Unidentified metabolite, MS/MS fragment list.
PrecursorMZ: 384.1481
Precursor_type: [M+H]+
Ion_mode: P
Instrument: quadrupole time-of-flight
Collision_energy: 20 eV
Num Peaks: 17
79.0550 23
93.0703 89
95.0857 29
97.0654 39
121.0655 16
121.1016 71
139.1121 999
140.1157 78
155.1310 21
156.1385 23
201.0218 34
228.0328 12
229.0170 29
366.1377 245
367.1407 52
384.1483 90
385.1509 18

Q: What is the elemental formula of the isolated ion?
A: C18H26NO6S+
Q: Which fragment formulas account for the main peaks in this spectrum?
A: 366.1377 C18H24NO5S+, 139.1121 C9H15O+, 121.1016 C9H13+, 97.0654 C6H9O+, 93.0703 C7H9+
Q: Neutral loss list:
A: H2O (water) to 366.1377
Q: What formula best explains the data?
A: C18H25NO6S
Q: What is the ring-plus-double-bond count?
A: 7
Q: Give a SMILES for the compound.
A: COc1ccc(S(=O)(=O)NC2C3CCCOC3C2(C)C)c(CC(=O)O)c1
